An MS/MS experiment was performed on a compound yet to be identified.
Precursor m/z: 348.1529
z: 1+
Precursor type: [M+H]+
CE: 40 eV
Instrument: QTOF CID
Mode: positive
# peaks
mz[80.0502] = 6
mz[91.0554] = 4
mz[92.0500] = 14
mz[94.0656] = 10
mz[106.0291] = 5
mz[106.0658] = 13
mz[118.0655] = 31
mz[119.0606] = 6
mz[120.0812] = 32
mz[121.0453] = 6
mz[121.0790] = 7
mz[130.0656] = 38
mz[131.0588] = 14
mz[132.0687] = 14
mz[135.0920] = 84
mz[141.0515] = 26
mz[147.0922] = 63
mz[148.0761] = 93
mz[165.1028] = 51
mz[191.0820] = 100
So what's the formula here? C18H19F2N3O2
Tentative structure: O=C(NCCc1cc(F)ccc1F)NC1CCOC1c1cccnc1
